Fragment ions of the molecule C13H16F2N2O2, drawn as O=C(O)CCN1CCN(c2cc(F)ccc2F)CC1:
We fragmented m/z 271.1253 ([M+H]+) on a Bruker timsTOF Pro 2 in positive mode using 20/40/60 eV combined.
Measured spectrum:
- big peaks: 140.0313 [C7H4F2N+] 211.1050 [C11H13F2N2+] 271.1263 [C13H17F2N2O2+]
- mid-size peaks: 113.0207 [C6H3F2+] 156.0628 [C8H8F2N+] 168.0628 [C9H8F2N+] 196.0814 [C10H10F2N2+]
